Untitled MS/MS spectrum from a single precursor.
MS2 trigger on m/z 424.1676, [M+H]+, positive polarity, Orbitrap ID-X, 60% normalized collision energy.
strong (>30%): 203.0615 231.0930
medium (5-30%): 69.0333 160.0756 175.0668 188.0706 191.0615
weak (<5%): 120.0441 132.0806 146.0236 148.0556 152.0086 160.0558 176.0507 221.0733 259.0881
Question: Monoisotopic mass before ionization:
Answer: 423.1594
Question: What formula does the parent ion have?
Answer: C23H23FN3O4+
Question: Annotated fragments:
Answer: 231.0930 C13H12FN2O+; 203.0615 C11H8FN2O+; 191.0615 C10H8FN2O+
Question: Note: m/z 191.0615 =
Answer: C10H8FN2O+
Question: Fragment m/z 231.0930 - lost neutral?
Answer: C10H11NO3
Question: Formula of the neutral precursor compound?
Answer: C23H22FN3O4
Question: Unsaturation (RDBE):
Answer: 14
Question: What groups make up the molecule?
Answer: ester; amide; benzene ring; aryl fluoride
Question: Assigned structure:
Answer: CCOC(=O)c1ccccc1NC(=O)CCCn1nc(-c2ccc(F)cc2)ccc1=O
